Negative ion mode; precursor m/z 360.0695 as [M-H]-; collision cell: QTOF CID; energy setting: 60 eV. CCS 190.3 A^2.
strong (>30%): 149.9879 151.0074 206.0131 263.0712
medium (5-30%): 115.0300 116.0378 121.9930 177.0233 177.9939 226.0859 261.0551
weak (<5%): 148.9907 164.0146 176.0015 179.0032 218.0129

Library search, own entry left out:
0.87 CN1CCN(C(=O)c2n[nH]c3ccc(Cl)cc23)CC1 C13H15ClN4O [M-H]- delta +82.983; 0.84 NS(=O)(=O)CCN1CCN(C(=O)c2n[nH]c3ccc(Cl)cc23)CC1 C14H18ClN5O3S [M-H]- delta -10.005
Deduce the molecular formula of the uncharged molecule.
C16H16ClN5OS
Elemental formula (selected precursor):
C16H15ClN5OS-
Inferred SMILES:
c1c(Cl)ccc2[nH]nc(C(=O)N3CCN(Cc4cscn4)CC3)c12
